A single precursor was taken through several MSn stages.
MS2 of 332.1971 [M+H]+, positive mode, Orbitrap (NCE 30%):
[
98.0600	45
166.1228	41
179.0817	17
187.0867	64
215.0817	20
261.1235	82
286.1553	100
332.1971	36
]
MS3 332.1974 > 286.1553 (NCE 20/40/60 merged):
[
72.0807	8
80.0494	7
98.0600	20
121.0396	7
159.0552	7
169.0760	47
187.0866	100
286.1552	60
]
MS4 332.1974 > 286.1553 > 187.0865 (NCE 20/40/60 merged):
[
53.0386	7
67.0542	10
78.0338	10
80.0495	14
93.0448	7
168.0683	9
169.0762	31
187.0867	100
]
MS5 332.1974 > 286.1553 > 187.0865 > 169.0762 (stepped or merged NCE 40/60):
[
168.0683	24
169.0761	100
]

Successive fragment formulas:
C18H26N3O3+ -(C2H6O)-> C16H20N3O2+ -(C5H9NO)-> C11H11N2O+ -(H2O)-> C11H9N2+
Formula: C18H25N3O3
Smiles: c1ccc(C(=O)OCC)c(N2CCC(C(=O)N3CCCC3)CC2)n1
